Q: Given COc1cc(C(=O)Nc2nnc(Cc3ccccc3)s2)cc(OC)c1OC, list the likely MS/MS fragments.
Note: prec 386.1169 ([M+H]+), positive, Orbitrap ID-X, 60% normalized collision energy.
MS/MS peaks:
-----
- (53.039) 3
- (79.054) 13 = C6H7+
- (81.033) 7
- (81.070) 7
- (91.054) 3 = C7H7+
- (95.049) 7
- (96.057) 7
- (105.045) 2
- (108.057) 2 = C7H8O+
- (109.065) 10 = C7H9O+
- (111.080) 3 = C7H11O+
- (122.036) 8
- (124.052) 15 = C7H8O2+
- (137.023) 3
- (139.075) 24 = C8H11O2+
- (151.039) 3 = C8H7O3+
- (152.047) 34
- (167.070) 11 = C9H11O3+
- (185.081) 10
- (195.065) 100 = C10H11O4+
-----
